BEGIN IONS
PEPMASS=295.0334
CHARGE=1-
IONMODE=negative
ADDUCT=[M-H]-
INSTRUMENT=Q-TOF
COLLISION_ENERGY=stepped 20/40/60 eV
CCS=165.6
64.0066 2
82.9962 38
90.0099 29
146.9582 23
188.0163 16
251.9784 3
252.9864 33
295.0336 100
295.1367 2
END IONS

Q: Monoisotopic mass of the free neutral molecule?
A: 296.0402
Q: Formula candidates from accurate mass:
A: C11H12N4O2S2 (+1.7 ppm), C6H13ClF3N4O2P (-3.4 ppm), C13H10ClF5 (+5.3 ppm), C11H7ClF2N6 (+6.1 ppm); 71 CHNOPSFCl formulas within 10 ppm
Q: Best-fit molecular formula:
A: C11H12N4O2S2
Q: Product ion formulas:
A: 252.9864 C8H5N4O2S2-, 146.9582 C4H3O2S2-, 90.0099 C4N3-, 82.9962 C4H3S-
Q: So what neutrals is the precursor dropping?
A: C3H6 (propene) to 252.9864
Q: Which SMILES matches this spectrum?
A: CC(C)n1cc(C#N)c(NS(=O)(=O)c2cccs2)n1
